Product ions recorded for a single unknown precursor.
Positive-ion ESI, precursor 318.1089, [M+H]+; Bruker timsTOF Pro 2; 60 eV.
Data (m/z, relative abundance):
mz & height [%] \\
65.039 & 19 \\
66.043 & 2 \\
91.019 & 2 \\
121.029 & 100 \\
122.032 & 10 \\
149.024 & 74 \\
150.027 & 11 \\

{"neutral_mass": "317.1012", "precursor_ion": "C15H16N3O5+", "fragments": "149.024 C8H5O3+, 121.029 C7H5O2+, 65.039 C5H5+", "formula": "C15H15N3O5", "rdbe": "10", "groups": "amide, benzene ring, morpholine", "smiles": "Cc1nnc(C2COCCN2C(=O)c2ccc3c(c2)OCO3)o1", "name": "4-(1,3-dioxaindane-5-carbonyl)-3-(5-methyl-1,3,4-oxadiazol-2-yl)morpholine"}
